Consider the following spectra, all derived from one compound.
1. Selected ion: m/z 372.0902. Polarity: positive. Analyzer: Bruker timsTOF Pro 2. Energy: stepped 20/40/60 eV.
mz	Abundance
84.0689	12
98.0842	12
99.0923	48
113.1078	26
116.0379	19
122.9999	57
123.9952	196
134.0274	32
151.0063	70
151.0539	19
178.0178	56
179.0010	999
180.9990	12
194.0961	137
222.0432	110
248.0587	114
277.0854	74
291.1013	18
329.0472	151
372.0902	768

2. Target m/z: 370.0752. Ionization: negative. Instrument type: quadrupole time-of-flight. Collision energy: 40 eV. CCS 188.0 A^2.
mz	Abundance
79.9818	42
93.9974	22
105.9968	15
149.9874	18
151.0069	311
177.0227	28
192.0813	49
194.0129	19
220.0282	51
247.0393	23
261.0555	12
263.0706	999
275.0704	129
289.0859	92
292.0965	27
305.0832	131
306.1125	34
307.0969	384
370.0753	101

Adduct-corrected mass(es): 371.0829 from 372.0902 as [M+H]+, 371.0825 from 370.0752 as [M-H]-.
1. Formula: C14H18ClN5O3S
2. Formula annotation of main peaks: from the [M-H]- precursor, 289.0859 C14H14ClN4O-, 275.0704 C13H12ClN4O-, 263.0706 C12H12ClN4O-, 220.0282 C10H7ClN3O-, 151.0069 C7H4ClN2-
3. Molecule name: 2-[4-(5-chloro-1H-indazole-3-carbonyl)piperazin-1-yl]ethane-1-sulfonamide
4. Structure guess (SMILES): NS(=O)(=O)CCN1CCN(C(=O)c2n[nH]c3ccc(Cl)cc23)CC1
